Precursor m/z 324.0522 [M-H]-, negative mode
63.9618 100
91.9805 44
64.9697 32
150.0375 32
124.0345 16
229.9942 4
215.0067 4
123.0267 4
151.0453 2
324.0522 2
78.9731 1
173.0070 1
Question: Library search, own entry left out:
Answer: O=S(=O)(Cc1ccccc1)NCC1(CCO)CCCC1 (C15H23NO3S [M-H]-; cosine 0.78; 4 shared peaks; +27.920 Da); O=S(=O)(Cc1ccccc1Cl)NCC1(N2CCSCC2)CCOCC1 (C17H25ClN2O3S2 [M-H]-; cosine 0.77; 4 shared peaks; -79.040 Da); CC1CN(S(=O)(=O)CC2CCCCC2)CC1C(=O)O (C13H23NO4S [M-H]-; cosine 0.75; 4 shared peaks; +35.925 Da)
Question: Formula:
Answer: C15H16FNO2S2
Question: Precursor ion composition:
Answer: C15H15FNO2S2-
Question: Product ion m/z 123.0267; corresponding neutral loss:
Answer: C8H8FNO2S
Question: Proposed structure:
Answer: O=S(=O)(Cc1ccc(F)cc1)NCC1(c2cccs2)CC1
Question: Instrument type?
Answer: Orbitrap ID-X
Question: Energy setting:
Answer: NCE 45%
